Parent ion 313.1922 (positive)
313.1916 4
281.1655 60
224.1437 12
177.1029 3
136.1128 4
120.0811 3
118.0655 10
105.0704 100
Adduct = [M+H]+
Neutral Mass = 312.1838
Formula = C19H24N2O2
Precursor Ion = C19H25N2O2+
Fragments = 281.1655 C18H21N2O+; 136.1128 C9H14N+; 120.0811 C8H10N+; 118.0655 C8H8N+; 105.0704 C8H9+
Neutral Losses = CH4O (methanol) to 281.1655
Smiles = COCc1ccccc1CNC(=O)N(C)Cc1ccccc1C
Name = 3-{[2-(methoxymethyl)phenyl]methyl}-1-methyl-1-[(2-methylphenyl)methyl]urea
Instrument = Bruker timsTOF Pro 2
Collision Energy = 20 eV
Ccs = 170.8
